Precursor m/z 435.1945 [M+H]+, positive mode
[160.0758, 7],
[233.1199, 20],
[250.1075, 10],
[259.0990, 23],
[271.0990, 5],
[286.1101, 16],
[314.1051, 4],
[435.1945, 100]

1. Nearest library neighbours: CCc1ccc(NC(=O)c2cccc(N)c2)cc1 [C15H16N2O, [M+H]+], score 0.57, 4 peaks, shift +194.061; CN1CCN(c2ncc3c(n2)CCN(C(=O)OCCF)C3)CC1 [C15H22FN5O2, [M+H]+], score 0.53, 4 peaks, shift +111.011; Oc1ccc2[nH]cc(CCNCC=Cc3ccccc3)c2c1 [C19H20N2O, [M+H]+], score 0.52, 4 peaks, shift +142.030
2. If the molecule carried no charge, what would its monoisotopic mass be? 434.1867
3. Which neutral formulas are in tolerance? C23H23FN6O2 (+1.3 ppm), C12H31N6O9P (-4.1 ppm), C15H28ClFN10S (-4.5 ppm), C19H32Cl2N4O3 (+4.8 ppm); 91 CHNOPSFCl formulas within 5 ppm
4. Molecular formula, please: C23H23FN6O2
5. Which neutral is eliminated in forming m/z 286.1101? C9H11NO
6. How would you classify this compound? Triazoles
7. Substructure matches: amide; aniline nitrogen; benzene ring; pyrimidine; aryl fluoride
8. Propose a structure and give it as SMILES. CCc1ccc(NC(=O)Cn2nc3cc(C)nc(Nc4ccc(F)c(C)c4)n3c2=O)cc1
9. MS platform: Orbitrap ID-X
10. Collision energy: NCE 20
